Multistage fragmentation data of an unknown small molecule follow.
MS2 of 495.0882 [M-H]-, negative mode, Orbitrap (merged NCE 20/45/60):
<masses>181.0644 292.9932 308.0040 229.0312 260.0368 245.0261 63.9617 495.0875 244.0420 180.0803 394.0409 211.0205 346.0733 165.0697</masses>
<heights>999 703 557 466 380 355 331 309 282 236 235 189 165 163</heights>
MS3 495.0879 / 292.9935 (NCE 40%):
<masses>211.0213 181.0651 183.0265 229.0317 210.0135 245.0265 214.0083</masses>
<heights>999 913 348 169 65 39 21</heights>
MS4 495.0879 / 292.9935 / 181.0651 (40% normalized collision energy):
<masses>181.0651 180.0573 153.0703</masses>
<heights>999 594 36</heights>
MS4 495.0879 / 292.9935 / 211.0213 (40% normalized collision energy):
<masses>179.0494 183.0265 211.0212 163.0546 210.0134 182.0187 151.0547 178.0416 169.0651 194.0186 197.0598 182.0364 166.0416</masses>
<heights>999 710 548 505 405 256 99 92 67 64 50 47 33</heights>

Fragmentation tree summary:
C21H23N2O8S2-, minus C8H14N2O4 gives C13H9O4S2-, minus H2O3S gives C13H7OS-
Question: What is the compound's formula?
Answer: C21H24N2O8S2
Question: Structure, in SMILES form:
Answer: CCC(NS(=O)(=O)c1ccc2c(c1)Cc1cc(S(=O)(=O)NC(CC)C(=O)O)ccc1-2)C(=O)O
